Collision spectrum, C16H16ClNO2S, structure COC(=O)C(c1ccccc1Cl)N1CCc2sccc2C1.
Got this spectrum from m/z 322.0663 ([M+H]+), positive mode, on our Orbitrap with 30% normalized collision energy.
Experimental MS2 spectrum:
152.0262 19 C8H7ClN+
155.0259 10 C8H8ClO+
183.0211 21 C9H8ClO2+
184.0527 100 C9H11ClNO+
212.0478 66 C10H11ClNO2+
